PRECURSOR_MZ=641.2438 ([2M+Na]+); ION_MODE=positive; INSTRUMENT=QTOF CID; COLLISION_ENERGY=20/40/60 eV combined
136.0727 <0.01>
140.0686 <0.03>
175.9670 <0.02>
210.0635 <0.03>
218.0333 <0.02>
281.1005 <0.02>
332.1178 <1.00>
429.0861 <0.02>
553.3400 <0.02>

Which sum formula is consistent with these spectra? C18H16FN3O
Looking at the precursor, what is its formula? C36H32F2N6NaO2+
Ring/double-bond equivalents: 12
Top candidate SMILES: O=C(NCCc1cnn(-c2ccccc2)c1)c1cccc(F)c1
